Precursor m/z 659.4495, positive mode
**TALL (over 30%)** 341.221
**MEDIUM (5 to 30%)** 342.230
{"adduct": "[2M+Na]+", "formula": "C19H30N2O2", "fragments": "341.221 C19H30N2NaO2+", "instrument": "Bruker timsTOF Pro 2", "collision_energy": "stepped 20/40/60 eV", "ccs": "259.1"}
